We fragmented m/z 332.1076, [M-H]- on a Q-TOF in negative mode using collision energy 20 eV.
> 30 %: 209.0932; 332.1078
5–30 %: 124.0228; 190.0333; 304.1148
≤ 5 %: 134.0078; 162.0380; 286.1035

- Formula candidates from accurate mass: C14H13F2N7O (-0.3 ppm), C16H19N3O3S (+0.5 ppm), C24H15NO (-1.5 ppm); 65 CHNOPSFCl formulas within 10 ppm
- what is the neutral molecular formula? C16H19N3O3S
- Top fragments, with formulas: 304.1148 C15H18N3O2S-, 209.0932 C10H13N2O3-, 190.0333 C10H8NOS-
- Suggested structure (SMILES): CC(C)(CNC(=O)C12CCC(=O)N1c1ccccc1S2)C(N)=O
